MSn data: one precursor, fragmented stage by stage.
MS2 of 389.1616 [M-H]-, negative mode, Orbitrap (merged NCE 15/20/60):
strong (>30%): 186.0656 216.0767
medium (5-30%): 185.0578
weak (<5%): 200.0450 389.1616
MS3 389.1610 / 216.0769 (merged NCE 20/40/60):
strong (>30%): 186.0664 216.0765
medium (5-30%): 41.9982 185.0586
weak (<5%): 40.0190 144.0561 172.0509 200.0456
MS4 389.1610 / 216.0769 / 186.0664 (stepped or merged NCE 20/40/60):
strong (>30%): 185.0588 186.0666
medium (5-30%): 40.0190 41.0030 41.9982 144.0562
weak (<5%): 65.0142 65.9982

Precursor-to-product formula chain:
C22H21N4O3-, minus C11H11NO gives C11H10N3O2-, minus CH2O gives C10H8N3O-
formula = C22H22N4O3
smiles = COCc1cc(=O)n(CC(=O)Nc2ccc3c(c2)CCC3)c(-c2ccncc2)n1
